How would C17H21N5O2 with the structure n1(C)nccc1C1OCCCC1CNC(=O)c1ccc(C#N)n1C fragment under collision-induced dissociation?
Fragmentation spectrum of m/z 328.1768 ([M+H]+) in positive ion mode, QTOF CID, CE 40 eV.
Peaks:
strong (>30%): 133.0403 167.1186
medium (5-30%): 95.0607 97.0651 121.0766 122.0834 135.0923 149.1079 179.1185
weak (<5%): 83.0604 108.0811 161.1080
CCS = 182.2
